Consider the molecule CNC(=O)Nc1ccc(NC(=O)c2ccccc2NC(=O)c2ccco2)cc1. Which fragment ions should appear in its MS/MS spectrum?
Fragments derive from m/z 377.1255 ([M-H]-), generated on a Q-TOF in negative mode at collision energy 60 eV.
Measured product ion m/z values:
67.0196 8 / 105.0454 20 / 106.0543 28 / 107.0623 50 / 118.0313 21 / 133.0411 100 / 158.0617 4 / 164.0828 36 / 211.0496 3 / 252.0759 9 / 278.0577 3 / 278.0626 3
CCS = 193.7
